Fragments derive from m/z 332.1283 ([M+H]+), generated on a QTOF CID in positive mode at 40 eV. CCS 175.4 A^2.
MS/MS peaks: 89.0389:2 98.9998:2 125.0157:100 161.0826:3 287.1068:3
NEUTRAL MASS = 331.1200
FORMULA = C16H18ClN5O
FRAGMENTS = 161.0826 C8H9N4+; 125.0157 C7H6Cl+
RDBE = 10
SMILES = NC(=O)c1cncc(N2CCN(Cc3ccc(Cl)cc3)CC2)n1
